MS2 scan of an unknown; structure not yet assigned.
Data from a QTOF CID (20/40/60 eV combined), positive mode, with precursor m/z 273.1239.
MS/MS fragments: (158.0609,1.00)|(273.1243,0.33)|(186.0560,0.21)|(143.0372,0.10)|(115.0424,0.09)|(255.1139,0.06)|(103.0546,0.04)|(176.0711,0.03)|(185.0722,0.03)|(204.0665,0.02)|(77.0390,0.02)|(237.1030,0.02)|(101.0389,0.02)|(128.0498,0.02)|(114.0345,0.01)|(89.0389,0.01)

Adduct [M+H]+ -> M = 273.1239 - 1.0073 = 272.1166 Da
10 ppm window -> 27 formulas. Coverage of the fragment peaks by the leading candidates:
C15H16N2O3 +2.0 ppm, 99%
C9H17N6O2P +5.7 ppm, 98%
C8H13FN8O2 +7.6 ppm, 93%
Rather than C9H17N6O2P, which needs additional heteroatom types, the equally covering C15H16N2O3 is selected (+2.0 ppm, RDBE 9).
Main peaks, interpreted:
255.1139 C15H15N2O2+, loss of water (H2O)
186.0560 C11H8NO2+, loss of C4H9NO
158.0609 C10H8NO+, loss of C5H9NO2
143.0372 C9H5NO+, loss of C6H12NO2
115.0424 C8H5N+, loss of C7H12NO3
Q: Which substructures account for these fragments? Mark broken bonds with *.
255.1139 *C1CC(NC(=O)c2ccc3cc(OC)ccc3n2)C1
186.0560 *C(=O)c1ccc2cc(OC)ccc2n1
158.0609 *c1ccc2cc(OC)ccc2n1
143.0372 *Oc1ccc2nc(*)ccc2c1
Our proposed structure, COc1ccc2nc(C(=O)NC3CC(O)C3)ccc2c1, matches the formula C15H16N2O3.
